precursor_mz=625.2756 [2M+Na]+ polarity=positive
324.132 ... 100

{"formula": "C16H19N3O3", "fragments": "324.132 C16H19N3NaO3+", "rdbe": "9", "instrument": "Bruker timsTOF Pro 2", "collision_energy": "20 eV", "ccs": "236.6"}
